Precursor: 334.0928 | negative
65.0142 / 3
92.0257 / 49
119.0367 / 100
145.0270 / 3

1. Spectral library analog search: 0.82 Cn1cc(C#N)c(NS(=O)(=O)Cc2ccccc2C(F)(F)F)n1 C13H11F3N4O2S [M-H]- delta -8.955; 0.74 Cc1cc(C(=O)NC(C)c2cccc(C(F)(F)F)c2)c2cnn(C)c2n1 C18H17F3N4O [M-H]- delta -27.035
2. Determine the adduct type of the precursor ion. [M-H]-
3. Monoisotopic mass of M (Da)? 335.0994
4. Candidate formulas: C15H12F3N5O (+2.0 ppm), C9H22FN3O5S2 (+4.7 ppm), C12H25Cl2FNO2P (+5.0 ppm), C20H17NO2S (+6.2 ppm); 70 CHNOPSFCl formulas within 10 ppm
5. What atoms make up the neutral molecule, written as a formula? C15H12F3N5O
6. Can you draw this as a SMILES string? N#Cc1nccnc1NCCNC(=O)c1ccc(C(F)(F)F)cc1
7. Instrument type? Bruker timsTOF Pro 2
8. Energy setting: 60 eV
9. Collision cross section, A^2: 172.6
